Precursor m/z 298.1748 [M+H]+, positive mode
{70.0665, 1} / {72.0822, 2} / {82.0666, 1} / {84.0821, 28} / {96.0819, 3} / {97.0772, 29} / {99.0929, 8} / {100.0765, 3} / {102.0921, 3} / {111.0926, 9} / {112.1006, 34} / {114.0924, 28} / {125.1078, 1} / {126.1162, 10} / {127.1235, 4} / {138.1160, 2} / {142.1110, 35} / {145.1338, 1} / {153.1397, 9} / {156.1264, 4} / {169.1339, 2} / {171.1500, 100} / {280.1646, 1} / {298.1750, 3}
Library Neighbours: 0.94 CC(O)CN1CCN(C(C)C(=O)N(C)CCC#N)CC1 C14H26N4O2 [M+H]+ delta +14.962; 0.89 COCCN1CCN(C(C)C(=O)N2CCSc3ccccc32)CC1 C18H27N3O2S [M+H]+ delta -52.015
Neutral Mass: 297.1664
Formula: C12H22F3N3O2
Precursor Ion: C12H23F3N3O2+
Fragments: 171.1500 C9H19N2O+, 142.1110 C7H14N2O+, 112.1006 C6H12N2+, 97.0772 C5H9N2+, 84.0821 C5H10N+
Smiles: CC(O)CN1CCN(C(C)C(=O)NCC(F)(F)F)CC1
Instrument: Bruker timsTOF Pro 2
Collision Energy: 40 eV
